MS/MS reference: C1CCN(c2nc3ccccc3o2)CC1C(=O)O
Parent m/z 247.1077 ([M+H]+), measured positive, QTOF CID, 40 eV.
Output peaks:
mz	INTENSITY
67.054	13
94.065	16
120.045	9
135.056	12
136.040	85
145.040	9
147.056	47
161.071	18
173.071	100
201.103	34
211.087	18
CCS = 150.8
